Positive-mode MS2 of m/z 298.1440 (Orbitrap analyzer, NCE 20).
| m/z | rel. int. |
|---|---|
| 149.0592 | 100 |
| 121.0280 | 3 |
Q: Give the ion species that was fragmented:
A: [M+H-H2O]+
Q: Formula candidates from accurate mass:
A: C18H21NO4 (+0.7 ppm), C16H23F2NOS (+1.4 ppm), C12H27Cl2N3O2 (-2.4 ppm), C15H22FNO5 (-2.9 ppm), C12H22N5O3P (+4.0 ppm); 16 CHNOPSFCl formulas within 5 ppm
Q: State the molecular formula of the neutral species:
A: C18H21NO4
Q: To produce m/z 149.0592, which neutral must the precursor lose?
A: C9H11NO
Q: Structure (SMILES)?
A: CCOc1ccc(C(=O)NCC(O)(c2ccco2)C2CC2)cc1
